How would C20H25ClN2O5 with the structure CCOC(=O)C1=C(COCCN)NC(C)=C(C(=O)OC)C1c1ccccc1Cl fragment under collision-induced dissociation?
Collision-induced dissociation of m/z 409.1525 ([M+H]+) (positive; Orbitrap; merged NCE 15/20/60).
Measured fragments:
tall, 30-100%	238.0628 [C12H13ClNO2+] 294.0890 [C15H17ClNO3+]
medium, 5-30%	44.0493 [C2H6N+] 137.0151 142.0650 [C10H8N+] 143.0728 [C10H9N+] 149.0152 165.0102 170.0601 [C11H8NO+] 176.0343 178.0420 [C10H9ClN+] 206.0367 [C11H9ClNO+] 208.0606 [C10H10NO4+] 220.0526 [C12H11ClNO+] 377.1262 [C19H22ClN2O4+]
short, 0-5%	115.0540 184.0758 [C12H10NO+] 232.0528 [C13H11ClNO+] 248.0473 [C13H11ClNO2+] 260.0476 [C14H11ClNO2+]
